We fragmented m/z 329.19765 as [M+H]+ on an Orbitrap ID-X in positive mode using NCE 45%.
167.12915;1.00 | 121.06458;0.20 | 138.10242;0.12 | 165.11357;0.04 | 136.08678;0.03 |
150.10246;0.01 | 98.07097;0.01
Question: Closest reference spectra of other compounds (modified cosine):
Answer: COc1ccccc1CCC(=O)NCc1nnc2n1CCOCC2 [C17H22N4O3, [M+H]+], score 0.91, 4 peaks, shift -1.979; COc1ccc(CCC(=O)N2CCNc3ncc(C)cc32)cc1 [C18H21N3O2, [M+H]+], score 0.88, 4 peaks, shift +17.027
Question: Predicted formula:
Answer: C18H24N4O2
Question: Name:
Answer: 3-(4-METHOXYPHENYL)-1-[3-(5-METHYL-4H-1,2,4-TRIAZOL-3-YL)PIPERIDIN-1-YL]PROPAN-1-ONE
Question: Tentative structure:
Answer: COc1ccc(CCC(=O)N2CCCC(c3n[nH]c(C)n3)C2)cc1
